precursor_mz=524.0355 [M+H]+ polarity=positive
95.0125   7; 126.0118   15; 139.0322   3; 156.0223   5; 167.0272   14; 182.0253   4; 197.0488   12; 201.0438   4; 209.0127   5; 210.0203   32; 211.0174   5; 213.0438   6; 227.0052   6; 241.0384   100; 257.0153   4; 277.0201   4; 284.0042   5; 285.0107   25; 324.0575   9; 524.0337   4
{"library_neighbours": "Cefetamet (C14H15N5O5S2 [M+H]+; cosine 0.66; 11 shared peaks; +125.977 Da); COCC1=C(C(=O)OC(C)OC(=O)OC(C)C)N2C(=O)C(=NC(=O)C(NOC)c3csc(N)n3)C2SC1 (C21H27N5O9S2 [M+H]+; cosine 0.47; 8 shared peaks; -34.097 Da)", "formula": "C19H17N5O7S3", "fragments": "285.0107 C9H9N4O3S2+; 227.0052 C7H7N4OS2+; 167.0272 C7H7N2OS+; 126.0118 C4H4N3S+; 95.0125 C5H3O2+", "class": "Lactams / Beta lactams", "smiles": "C1(=O)C(NC(=O)C(=NOC)c2csc(N)n2)C2SCC(CSC(=O)c3ccco3)=C(C(=O)O)N12", "name": "Ceftiofur", "instrument": "Orbitrap ID-X", "collision_energy": "NCE 20"}
